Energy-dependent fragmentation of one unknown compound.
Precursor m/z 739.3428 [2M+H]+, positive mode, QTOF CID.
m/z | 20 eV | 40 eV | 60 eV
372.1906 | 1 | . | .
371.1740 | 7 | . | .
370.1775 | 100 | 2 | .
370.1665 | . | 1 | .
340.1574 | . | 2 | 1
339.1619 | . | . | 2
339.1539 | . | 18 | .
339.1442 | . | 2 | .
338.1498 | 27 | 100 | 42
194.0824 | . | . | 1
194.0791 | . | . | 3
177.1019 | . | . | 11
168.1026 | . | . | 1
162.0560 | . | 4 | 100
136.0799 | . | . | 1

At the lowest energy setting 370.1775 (C20H24N3O4+) is the base peak; at the highest, 162.0560 (C9H8NO2+) is.
formula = C20H23N3O4
smiles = CCc1[nH]c(C(=O)Nc2ccc(N3CCCC3=O)cc2)c(C)c1C(=O)OC
name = methyl 2-ethyl-4-methyl-5-{[4-(2-oxopyrrolidin-1-yl)phenyl]carbamoyl}-1H-pyrrole-3-carboxylate
